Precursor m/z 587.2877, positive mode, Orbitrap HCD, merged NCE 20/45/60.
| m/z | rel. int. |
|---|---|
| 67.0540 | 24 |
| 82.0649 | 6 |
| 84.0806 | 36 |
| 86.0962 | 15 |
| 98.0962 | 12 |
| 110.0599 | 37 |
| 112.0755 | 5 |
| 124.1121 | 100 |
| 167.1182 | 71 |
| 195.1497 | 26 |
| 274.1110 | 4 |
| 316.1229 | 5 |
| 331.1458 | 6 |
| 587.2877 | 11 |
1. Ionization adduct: [M+H]+
2. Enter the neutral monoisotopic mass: 586.2791
3. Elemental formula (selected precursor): C33H39N4O6+
4. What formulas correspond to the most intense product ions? 167.1182 C9H15N2O+; 124.1121 C8H14N+; 110.0599 C6H8NO+
5. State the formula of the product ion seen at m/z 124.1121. C8H14N+
6. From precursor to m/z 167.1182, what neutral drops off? C24H24N2O5
7. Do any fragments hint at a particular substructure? 84.0806 = tetrahydropyridinium (piperidine type)
8. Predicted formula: C33H38N4O6
9. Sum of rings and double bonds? 17
10. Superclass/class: Camptothecins
11. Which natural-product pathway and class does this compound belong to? Alkaloids; Tryptophan alkaloids; Pyrroloquinoline alkaloids
12. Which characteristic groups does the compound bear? lactone; alcohol; tertiary amine; carbamate; benzene ring; pyridine; piperidine
13. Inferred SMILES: CCc1c2c(nc3ccc(OC(=O)N4CCC(N5CCCCC5)CC4)cc13)-c1cc3c(c(=O)n1C2)COC(=O)C3(O)CC
14. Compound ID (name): irinotecan
